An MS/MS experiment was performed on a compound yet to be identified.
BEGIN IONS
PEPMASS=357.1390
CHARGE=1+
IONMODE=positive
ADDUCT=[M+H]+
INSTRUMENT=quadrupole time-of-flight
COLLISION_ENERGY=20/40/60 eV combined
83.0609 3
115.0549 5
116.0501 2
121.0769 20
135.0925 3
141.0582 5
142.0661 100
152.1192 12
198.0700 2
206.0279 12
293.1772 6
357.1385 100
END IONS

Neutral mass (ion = [M+H]+): 357.1390 - 1.0073 = 356.1317 Da.
My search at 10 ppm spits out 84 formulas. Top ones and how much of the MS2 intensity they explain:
C15H21FN4O3S -0.3 ppm, 100%
C16H25N2O3PS -1.8 ppm, 100%
C17H25ClN2O2S -2.3 ppm, 100%
C18H20N4O2S +2.9 ppm, 100%
C12H22F2N4O4S -3.5 ppm, 100%
Result: C18H20N4O2S (+2.9 ppm, RDBE 11). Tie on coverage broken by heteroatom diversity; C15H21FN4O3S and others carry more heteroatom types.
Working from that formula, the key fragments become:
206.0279 C10H8NO2S+, loss of C8H13N3
152.1192 C8H14N3+, loss of C10H7NO2S
142.0661 C10H8N+, loss of C8H13N3O2S
141.0582 C10H7N+, loss of C8H14N3O2S
121.0769 C7H9N2+, loss of C11H12N2O2S
Explained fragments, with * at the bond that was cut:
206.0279 *S(=O)(=O)Cc1cccc2cccnc12
152.1192 *NCC1CCn2ccnc2C1
142.0661 *Cc1cccc2cccnc12
141.0582 *Cc1cccc2cccnc12
Hence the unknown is O=S(=O)(Cc1cccc2cccnc12)NCC1CCn2ccnc2C1, corresponding to C18H20N4O2S.
